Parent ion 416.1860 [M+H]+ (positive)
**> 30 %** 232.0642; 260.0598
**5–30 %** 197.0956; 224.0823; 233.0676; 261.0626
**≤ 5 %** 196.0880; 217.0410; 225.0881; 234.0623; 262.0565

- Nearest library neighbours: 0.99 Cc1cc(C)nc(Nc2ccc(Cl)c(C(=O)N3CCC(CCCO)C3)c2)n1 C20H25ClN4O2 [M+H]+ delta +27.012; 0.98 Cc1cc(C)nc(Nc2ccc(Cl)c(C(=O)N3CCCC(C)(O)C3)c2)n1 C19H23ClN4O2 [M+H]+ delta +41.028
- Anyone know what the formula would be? C21H26ClN5O2
- Identify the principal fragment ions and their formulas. 260.0598 C13H11ClN3O+, 232.0642 C12H11ClN3+, 224.0823 C13H10N3O+
- How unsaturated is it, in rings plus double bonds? 11
- Resolved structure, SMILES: c1(Cl)ccc(Nc2nc(C)cc(C)n2)cc1C(=O)N1CCC(CC(=O)NC)CC1
- Instrument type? Bruker timsTOF Pro 2
- Energy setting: 40 eV
- CCS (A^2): 196.2
